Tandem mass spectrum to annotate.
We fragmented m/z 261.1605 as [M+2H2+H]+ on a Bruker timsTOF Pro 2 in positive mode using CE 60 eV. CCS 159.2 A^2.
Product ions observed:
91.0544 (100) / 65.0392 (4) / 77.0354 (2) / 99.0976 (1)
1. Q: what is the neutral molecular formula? C15H16N2O2
2. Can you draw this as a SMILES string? COc1ccc(CC(=O)Nc2cc(C)ccn2)cc1
